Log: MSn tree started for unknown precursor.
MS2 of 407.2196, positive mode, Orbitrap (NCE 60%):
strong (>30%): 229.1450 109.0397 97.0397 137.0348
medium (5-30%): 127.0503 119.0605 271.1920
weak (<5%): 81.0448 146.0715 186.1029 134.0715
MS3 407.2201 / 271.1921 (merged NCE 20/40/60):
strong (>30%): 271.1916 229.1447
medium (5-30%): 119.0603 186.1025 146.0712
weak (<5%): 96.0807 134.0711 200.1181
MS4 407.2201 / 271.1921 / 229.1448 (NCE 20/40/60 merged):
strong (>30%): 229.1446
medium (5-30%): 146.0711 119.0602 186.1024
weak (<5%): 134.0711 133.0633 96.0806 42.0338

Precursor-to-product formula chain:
C22H27N6O2+, minus C6H4N2O2 gives C16H23N4+, minus C3H6 gives C13H17N4+
Question: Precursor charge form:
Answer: [M+H]+
Question: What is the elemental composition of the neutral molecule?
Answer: C22H26N6O2
Question: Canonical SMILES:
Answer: CC(C)n1c(N2CC3CN(C(=O)Cn4ncccc4=O)CC3C2)nc2ccccc21
